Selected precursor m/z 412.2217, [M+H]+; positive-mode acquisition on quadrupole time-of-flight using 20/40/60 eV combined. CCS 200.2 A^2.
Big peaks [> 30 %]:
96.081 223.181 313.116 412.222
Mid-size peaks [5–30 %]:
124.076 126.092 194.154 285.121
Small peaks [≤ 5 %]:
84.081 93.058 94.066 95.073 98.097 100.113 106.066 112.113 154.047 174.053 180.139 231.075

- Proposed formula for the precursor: C21H29F3N3O2+
- Peak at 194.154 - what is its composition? C12H20NO+
- Formula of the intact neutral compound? C21H28F3N3O2
- Output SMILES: O=C(CN1CCC(C(=O)N2CCCCCC2)CC1)Nc1ccccc1C(F)(F)F
- Structure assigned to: 2-[4-(azepane-1-carbonyl)piperidin-1-yl]-N-[2-(trifluoromethyl)phenyl]acetamide
